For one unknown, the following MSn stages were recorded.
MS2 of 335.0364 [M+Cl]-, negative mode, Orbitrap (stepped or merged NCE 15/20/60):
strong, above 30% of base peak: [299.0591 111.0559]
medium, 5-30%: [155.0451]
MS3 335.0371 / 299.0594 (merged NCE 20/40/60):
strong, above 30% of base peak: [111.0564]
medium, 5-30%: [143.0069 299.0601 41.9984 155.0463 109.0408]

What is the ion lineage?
C13H14Cl2FN2O3-, minus ClH gives C13H13ClFN2O3-
Formula	C13H14ClFN2O3
Smiles	O=C(O)CC1C(=O)NCCN1Cc1ccc(F)cc1Cl
